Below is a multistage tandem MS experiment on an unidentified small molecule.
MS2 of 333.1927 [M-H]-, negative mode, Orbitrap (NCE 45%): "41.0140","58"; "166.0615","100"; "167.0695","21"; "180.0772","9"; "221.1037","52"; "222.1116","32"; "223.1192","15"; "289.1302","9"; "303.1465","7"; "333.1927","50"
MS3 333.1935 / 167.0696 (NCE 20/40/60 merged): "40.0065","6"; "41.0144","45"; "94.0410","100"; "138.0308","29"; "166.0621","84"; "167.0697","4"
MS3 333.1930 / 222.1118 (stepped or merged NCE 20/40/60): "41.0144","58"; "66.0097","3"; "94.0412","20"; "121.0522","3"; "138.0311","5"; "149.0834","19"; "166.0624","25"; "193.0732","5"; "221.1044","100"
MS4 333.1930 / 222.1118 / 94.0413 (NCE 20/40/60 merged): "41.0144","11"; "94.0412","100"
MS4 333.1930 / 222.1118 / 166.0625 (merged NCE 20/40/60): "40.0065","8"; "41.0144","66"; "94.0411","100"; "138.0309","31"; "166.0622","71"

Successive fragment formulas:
C17H25N4O3-, minus C10H16NO gives C7H9N3O2-
C17H25N4O3-, minus C7H11O gives C10H14N4O2-, minus C6H10NO2 gives C4H4N3-
C17H25N4O3-, minus C7H11O gives C10H14N4O2-, minus C3H6N gives C7H8N3O2-
1. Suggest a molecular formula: C17H26N4O3
2. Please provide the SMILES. C=CC(C)(CC)C(=O)N1CCC(c2nc(C(=O)OCC)n[nH]2)CC1
3. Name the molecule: ethyl 3-[1-(2-ethyl-2-methylbut-3-enoyl)piperidin-4-yl]-1H-1,2,4-triazole-5-carboxylate
